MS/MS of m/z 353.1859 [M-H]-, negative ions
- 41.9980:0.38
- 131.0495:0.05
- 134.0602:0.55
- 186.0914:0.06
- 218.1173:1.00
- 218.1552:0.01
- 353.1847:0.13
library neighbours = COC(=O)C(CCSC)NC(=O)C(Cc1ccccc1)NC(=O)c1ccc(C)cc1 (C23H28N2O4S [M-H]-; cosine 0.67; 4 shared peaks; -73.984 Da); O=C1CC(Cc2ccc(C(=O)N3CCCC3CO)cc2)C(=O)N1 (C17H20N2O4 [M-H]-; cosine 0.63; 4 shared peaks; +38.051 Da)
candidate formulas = C16H35ClN2S2 (+0.4 ppm), C15H31ClN2O5 (+2.9 ppm), C21H26N2O3 (-3.3 ppm), C13H28ClFN6O2 (-4.1 ppm); 22 CHNOPSFCl formulas within 5 ppm
formula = C21H26N2O3
rdbe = 10
groups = amide; methoxy; benzene ring
smiles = COCCCNC(=O)C(Cc1ccccc1)NC(=O)c1ccc(C)cc1
instrument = Orbitrap ID-X
collision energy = merged NCE 20/30/60
